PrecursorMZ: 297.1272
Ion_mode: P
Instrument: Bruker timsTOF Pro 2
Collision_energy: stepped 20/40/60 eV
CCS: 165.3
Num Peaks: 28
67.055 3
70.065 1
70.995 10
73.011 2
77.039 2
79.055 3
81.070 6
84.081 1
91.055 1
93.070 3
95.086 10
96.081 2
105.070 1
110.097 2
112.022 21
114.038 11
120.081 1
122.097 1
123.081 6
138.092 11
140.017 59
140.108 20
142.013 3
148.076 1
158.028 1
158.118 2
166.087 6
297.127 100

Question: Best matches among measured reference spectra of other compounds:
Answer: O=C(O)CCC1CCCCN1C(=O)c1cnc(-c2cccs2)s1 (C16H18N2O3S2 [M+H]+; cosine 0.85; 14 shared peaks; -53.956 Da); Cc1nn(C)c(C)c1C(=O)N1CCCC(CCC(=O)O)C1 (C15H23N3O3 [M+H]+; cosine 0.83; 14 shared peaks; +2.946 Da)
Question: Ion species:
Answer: [M+H]+
Question: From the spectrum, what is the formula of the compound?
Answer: C14H20N2O3S
Question: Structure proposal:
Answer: Cc1nc(C)c(C(=O)N2CCCCC2CCC(=O)O)s1
Question: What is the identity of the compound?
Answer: 3-[1-(2,4-dimethyl-1,3-thiazole-5-carbonyl)piperidin-2-yl]propanoic acid
